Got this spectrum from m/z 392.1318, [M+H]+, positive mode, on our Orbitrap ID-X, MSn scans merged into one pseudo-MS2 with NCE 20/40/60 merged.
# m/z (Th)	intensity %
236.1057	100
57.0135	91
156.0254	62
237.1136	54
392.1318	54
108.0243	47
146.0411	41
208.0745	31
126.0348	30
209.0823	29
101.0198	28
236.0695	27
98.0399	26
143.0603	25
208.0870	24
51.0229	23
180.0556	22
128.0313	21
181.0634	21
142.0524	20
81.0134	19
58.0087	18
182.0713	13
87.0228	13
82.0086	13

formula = C21H15F2N5O
groups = ketone; aniline nitrogen; benzene ring; pyridine; pyrimidine; aryl fluoride
smiles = Nc1ccc(F)c(C(=O)c2c[nH]c3ncc(-c4cnc(C5CC5)nc4)cc23)c1F
